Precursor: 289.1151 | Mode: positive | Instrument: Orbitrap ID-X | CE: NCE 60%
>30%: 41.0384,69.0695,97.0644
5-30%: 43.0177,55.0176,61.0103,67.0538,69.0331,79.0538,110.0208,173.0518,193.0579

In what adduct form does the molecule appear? [M+H]+
Peak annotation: 97.0644 C6H9O+; 69.0695 C5H9+; 41.0384 C3H5+
Q: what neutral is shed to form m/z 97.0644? C7H7F3N2O
Neutral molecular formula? C13H15F3N2O2
Anyone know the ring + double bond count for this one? 6
Translate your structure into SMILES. CC1(C)CC1C(=O)Nc1cccn(CC(F)(F)F)c1=O
